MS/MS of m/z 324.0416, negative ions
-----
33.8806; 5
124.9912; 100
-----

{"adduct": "[M-H]-", "formula": "C13H13Cl2N5O", "fragments": "124.9912 C5H2ClN2-", "rdbe": "9", "smiles": "Clc1cnc(NCCNC(=O)c2cncnc2C)c(Cl)c1", "instrument": "Bruker timsTOF Pro 2", "collision_energy": "60 eV", "ccs": "181.8"}
